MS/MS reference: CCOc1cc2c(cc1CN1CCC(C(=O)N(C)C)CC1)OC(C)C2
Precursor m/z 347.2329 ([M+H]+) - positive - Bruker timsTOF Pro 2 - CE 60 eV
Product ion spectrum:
strong (>30%): 91.0544 147.0809
medium (5-30%): 77.0385 79.0542 103.0545 104.0615 105.0700 107.0856 115.0546 117.0703 119.0494 119.0858 121.0652 133.0652 135.0811 163.0758
CCS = 186.4
